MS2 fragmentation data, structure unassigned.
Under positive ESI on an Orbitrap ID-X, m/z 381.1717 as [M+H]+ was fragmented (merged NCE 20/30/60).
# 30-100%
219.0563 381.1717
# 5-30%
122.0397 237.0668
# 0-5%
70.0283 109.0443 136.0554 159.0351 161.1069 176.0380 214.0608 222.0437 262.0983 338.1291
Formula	C21H21FN4O2
Groups	amide; methoxy; aniline nitrogen; benzene ring; piperazine; pyrazole; aryl fluoride
Smiles	O(C)c1cn(-c2ccc(F)cc2)nc1C(=O)N1CCN(c2ccccc2)CC1
